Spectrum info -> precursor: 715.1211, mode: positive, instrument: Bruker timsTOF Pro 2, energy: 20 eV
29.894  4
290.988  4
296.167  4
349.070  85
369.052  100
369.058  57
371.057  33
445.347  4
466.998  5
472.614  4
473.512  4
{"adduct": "[2M+Na]+", "formula": "C16H15ClN4OS"}
